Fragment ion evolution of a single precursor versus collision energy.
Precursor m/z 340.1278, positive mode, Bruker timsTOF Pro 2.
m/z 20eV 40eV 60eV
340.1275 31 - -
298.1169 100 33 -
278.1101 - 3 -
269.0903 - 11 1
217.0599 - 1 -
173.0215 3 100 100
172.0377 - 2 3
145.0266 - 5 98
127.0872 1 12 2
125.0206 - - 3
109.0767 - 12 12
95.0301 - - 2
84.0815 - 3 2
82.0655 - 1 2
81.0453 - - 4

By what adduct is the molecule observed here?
[M+H]+
Main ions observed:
298.1169 C14H15F3N3O+, 269.0903 C13H12F3N2O+, 145.0266 C7H4F3+
Which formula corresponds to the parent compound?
C16H16F3N3O2
What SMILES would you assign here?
CC(=O)N1CCCC(c2noc(-c3ccc(F)c(C(F)F)c3)n2)C1
